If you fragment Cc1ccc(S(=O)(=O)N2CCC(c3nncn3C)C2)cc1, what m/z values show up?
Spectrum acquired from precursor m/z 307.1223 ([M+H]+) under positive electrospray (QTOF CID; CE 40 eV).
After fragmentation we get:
    307.1235 , 169 "C14H19N4O2S+"
    215.0602 , 63 "C7H11N4O2S+"
    155.0163 , 64 "C7H7O2S+"
    151.0981 , 103 "C7H11N4+"
    136.0870 , 25 "C7H10N3+"
    124.0874 , 226 "C6H10N3+"
    124.0749 , 30
    110.0716 , 1000 "C5H8N3+"
    108.0559 , 27 "C5H6N3+"
    97.0637 , 101
    91.0543 , 588 "C7H7+"
    84.0560 , 374 "C3H6N3+"
